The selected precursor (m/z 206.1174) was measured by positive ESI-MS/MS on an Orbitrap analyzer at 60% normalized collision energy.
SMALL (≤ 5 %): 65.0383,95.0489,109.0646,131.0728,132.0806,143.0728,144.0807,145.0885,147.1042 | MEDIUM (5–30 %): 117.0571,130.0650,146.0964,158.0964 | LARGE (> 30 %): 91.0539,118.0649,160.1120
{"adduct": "[M+H]+", "candidate_formulas": "C12H15NO2 (-0.8 ppm), C7H16ClN5 (+3.4 ppm), C5H15N7S (-4.1 ppm)", "formula": "C12H15NO2", "precursor_ion": "C12H16NO2+", "fragments": "160.1120 C11H14N+, 158.0964 C11H12N+, 146.0964 C10H12N+, 132.0806 C9H10N+, 130.0650 C9H8N+, 118.0649 C8H8N+, 117.0571 C8H7N+, 91.0539 C7H7+", "diagnostic_ions": "91.0539 = benzyl/tropylium", "smiles": "O=C(O)Cc1ccccc1N1CCCC1"}
